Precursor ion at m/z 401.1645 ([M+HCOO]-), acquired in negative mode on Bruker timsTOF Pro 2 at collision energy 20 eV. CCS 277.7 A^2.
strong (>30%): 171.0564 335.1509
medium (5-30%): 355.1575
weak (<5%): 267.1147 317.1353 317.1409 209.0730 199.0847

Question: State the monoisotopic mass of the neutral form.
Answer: 356.1649
Question: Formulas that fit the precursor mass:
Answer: C12H21FN10S (+2.1 ppm), C19H21FN4O2 (+4.1 ppm), C19H29FOS2 (+5.4 ppm); 59 CHNOPSFCl formulas within 10 ppm
Question: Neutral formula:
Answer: C19H21FN4O2
Question: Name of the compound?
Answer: rac-3-(4-cyano-2-fluorophenyl)-N-[(1R,2R)-2-hydroxy-4-[(1H-imidazol-1-yl)methyl]cyclopentyl]propanamide
Question: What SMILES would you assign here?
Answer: C(CC(=O)NC1CC(Cn2ccnc2)CC1O)c1ccc(C#N)cc1F
